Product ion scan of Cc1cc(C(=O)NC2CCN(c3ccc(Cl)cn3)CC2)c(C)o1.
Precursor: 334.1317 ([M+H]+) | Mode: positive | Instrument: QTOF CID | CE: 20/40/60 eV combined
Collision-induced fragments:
{"m_z": [81.034, 111.995, 123.045, 141.022, 167.038, 195.069, 334.132],
 "abundance": [5, 3, 100, 17, 3, 13, 41],
 "label": ["C5H5O+", "C5H3ClN+", "C7H7O2+", "C6H6ClN2+", "C8H8ClN2+", "C10H12ClN2+", "C17H21ClN3O2+"]}
Ion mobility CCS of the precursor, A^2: 180.7
